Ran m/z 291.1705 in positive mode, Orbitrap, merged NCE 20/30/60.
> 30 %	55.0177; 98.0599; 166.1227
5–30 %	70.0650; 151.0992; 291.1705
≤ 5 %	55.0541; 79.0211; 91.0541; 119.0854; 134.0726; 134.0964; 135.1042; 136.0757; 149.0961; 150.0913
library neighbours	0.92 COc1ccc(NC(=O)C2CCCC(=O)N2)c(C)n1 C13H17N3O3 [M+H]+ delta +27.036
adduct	[M+H]+
formula	C16H22N2O3
smiles	N(C(=O)C1CCCC(=O)N1)c1c(C)cc(OC)c(C)c1C
